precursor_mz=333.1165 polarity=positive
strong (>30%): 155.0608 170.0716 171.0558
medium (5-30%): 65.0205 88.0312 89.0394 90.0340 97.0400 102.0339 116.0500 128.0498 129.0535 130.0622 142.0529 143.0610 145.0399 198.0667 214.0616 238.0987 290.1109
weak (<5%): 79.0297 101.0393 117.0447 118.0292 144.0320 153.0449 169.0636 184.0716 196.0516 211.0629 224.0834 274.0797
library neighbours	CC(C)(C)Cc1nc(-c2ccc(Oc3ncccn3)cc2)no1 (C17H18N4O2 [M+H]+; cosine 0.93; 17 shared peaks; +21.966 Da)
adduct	[M+H]+
candidate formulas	C16H14F2N4O2 (+2.2 ppm), C14H20O9 (-4.5 ppm), C19H13FN4O (+5.7 ppm), C12H23Cl2FN2O3 (+6.8 ppm); 74 CHNOPSFCl formulas within 10 ppm
formula	C16H14F2N4O2
precursor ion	C16H15F2N4O2+
fragments	171.0558 C10H7N2O+; 155.0608 C10H7N2+; 153.0449 C10H5N2+; 145.0399 C8H5N2O+; 143.0610 C6H8FN2O+; 142.0529 C9H6N2+; 117.0447 C7H5N2+; 97.0400 C4H5N2O+
smiles	CC(C)(c1nc(-c2ccc(Oc3ncccn3)cc2)no1)C(F)F
instrument	Bruker timsTOF Pro 2
collision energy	60 eV
ccs	188.6
